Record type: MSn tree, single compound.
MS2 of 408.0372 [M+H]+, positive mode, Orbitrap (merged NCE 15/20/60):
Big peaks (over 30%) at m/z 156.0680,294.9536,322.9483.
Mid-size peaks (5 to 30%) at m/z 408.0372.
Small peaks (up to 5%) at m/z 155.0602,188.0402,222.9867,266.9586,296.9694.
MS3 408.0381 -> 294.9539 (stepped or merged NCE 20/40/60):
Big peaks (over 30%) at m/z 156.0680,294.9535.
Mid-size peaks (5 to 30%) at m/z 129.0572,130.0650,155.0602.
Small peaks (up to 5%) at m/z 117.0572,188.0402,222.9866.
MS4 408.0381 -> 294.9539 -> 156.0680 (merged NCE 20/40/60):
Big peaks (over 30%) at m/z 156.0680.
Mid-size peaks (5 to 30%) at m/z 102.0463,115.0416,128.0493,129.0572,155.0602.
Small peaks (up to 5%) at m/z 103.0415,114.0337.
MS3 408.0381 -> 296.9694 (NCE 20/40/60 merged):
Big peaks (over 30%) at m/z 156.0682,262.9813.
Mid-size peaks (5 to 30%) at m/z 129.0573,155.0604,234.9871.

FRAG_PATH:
C17H19BrN3O2S+ -(C6H11NO)-> C11H8BrN2OS+
C17H19BrN3O2S+ -(C6H9NO)-> C11H10BrN2OS+
formula: C17H18BrN3O2S
smiles: O=C(CSc1nccn(-c2ccc(Br)cc2)c1=O)NC1CCCC1
